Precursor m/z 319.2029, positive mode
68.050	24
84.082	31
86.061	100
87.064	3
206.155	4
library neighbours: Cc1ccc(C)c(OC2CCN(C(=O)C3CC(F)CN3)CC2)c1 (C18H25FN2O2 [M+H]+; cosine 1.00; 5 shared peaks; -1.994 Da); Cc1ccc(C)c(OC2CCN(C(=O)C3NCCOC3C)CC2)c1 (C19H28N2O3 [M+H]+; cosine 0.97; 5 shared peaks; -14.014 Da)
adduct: [M+H]+
neutral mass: 318.1943
formula: C18H26N2O3
rdbe: 7
smiles: C1(C(=O)N2CCC(Oc3c(C)cccc3C)CC2)CC(O)CN1
instrument: Bruker timsTOF Pro 2
collision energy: 40 eV
